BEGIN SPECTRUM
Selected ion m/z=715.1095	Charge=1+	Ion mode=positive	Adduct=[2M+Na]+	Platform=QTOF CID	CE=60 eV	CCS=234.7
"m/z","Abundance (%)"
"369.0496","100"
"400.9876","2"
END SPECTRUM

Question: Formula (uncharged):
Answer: C14H13F3N2O3S
